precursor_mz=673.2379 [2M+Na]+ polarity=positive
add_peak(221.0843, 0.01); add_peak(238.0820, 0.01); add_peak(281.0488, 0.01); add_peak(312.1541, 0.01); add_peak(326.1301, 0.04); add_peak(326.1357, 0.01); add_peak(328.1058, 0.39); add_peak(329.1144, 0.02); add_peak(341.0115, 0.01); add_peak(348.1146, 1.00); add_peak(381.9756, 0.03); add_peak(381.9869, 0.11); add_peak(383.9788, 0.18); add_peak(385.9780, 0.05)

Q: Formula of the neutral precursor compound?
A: C15H17F2N3O3
Q: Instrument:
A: Bruker timsTOF Pro 2
Q: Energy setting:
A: 40 eV
Q: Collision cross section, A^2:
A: 238.9
